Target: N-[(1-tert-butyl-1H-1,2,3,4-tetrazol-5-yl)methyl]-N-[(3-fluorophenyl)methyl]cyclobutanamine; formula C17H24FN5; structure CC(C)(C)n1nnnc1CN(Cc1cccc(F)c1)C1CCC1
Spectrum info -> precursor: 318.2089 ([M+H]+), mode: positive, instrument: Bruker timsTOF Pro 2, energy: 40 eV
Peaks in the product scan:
major (over 30%) at m/z 109.046 [C7H6F+] 192.119 [C12H15FN+].
moderate (5 to 30%) at m/z 138.072 [C8H9FN+].
minor (up to 5%) at m/z 163.093 [C11H12F+] 180.119 [C11H15FN+].
CCS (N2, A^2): 174.6
